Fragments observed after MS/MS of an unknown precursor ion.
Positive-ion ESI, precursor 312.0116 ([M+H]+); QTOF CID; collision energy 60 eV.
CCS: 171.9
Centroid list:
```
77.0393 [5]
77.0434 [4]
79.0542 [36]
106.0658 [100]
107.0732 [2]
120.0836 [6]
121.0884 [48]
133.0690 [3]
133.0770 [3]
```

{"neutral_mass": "311.0053", "precursor_ion": "C10H15ClNO4S2+", "formula": "C10H14ClNO4S2", "rdbe": "4", "groups": "ester; methoxy; sulfonamide; thiophene; aryl chloride", "smiles": "COC(=O)C(NS(=O)(=O)c1ccc(Cl)s1)C(C)C"}
